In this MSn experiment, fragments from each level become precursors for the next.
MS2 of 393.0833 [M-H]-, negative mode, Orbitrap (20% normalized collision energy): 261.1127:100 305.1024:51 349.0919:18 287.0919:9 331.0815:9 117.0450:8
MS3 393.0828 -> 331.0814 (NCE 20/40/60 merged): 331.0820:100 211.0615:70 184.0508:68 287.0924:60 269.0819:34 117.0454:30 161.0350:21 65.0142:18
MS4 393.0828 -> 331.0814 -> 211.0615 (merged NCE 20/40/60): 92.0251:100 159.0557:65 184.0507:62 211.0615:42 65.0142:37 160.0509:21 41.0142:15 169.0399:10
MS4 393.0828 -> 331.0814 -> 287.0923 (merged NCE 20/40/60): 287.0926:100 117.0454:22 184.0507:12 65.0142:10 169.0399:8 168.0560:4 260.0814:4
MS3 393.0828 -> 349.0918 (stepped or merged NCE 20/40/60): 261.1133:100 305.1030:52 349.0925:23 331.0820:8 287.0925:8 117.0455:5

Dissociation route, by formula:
C19H13N4O6- -(CO2)-> C18H13N4O4-
Elemental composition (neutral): C19H14N4O6
Structure, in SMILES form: O=C(O)c1cc(Nc2ccccc2C(=O)O)nc(Nc2ccccc2C(=O)O)n1
